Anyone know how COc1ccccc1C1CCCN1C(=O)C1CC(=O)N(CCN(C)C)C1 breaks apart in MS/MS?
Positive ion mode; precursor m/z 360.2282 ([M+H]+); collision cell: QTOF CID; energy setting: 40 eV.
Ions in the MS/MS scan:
high: m/z 110.060 [C6H8NO+],315.171 [C18H23N2O3+]
mid: m/z 121.065 [C8H9O+],161.097 [C11H13O+],190.123 [C12H16NO+],360.229 [C20H30N3O3+]
low: m/z 82.065 [C5H8N+],178.123 [C11H16NO+]
Ion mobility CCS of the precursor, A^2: 187.6
